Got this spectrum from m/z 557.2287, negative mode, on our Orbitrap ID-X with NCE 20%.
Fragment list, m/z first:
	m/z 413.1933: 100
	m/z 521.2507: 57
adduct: [M+Cl]-
formula: C27H34N6O5
precursor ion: C27H34ClN6O5-
fragments: 521.2507 C27H33N6O5-, 413.1933 C20H25N6O4-
groups: amide, methoxy, carbamate, benzene ring, piperazine, pyrimidine
smiles: COc1cc2nc(N3CCN(C(=O)OCc4ccccc4)C(C(=O)NC(C)(C)C)C3)nc(N)c2cc1OC
